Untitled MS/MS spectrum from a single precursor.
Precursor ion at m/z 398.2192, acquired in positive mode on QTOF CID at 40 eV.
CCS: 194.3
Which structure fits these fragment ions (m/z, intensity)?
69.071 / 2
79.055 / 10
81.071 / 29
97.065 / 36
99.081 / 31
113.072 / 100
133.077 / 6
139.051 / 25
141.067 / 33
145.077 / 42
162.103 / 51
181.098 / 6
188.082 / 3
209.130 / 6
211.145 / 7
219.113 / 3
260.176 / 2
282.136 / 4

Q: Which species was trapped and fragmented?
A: [M+H]+
Q: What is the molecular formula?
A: C21H27N5O3
Q: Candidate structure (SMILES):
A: O1CCCCC1COc1c(C(=O)NCCc2ccc3cn[nH]c3c2)c(C)nn1C
